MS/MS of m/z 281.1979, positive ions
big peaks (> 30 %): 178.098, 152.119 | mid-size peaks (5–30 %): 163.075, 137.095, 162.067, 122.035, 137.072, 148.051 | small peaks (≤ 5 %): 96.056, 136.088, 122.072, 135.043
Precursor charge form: [M+H]+
Formulas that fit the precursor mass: C11H25FN4O3 (-1.6 ppm), C14H24N4O2 (+2.5 ppm), C9H25ClN8 (+5.5 ppm), C13H28O6 (+7.3 ppm); 7 CHNOPSFCl formulas within 10 ppm
Which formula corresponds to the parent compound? C14H24N4O2
Parent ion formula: C14H25N4O2+
Identify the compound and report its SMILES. O(C)CC(CC)NC(=O)Nc1cnc(C(C)(C)C)nc1
Instrument: Bruker timsTOF Pro 2
Which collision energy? 40 eV
CCS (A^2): 173.8
